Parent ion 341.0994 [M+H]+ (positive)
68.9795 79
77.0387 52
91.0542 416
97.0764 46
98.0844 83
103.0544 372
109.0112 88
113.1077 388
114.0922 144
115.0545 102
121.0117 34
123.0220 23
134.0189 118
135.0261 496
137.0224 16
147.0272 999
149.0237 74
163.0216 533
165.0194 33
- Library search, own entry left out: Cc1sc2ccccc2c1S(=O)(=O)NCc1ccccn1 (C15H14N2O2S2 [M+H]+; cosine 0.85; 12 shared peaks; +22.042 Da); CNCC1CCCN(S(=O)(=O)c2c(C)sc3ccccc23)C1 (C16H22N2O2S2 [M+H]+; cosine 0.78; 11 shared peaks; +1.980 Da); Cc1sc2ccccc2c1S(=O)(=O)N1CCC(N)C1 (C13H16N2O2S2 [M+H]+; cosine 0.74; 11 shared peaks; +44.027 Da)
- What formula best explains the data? C15H20N2O3S2
- What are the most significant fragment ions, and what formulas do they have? 147.0272 C9H7S+, 135.0261 C8H7S+, 134.0189 C8H6S+, 114.0922 C6H12NO+, 113.1077 C6H13N2+, 98.0844 C5H10N2+, 97.0764 C5H9N2+, 77.0387 C6H5+
- Marker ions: 77.0387 = phenyl
- 2D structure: Cc1sc2ccccc2c1S(=O)(=O)NCCNC(=O)C(C)C
- MS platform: Bruker timsTOF Pro 2
- Which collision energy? 60 eV
- CCS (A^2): 177.2
